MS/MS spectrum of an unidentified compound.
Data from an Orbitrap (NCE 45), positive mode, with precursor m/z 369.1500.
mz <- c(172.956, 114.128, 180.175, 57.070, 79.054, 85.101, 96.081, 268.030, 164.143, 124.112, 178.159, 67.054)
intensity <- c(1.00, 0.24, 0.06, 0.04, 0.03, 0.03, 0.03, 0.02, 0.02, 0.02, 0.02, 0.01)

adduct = [M+H]+
formula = C19H26Cl2N2O
groups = amide; tertiary amine; benzene ring; piperidine; pyrrolidine; aryl chloride
smiles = CC(C)(C)CCN1CC2C(CNC(=O)c3cc(Cl)cc(Cl)c3)C2C1
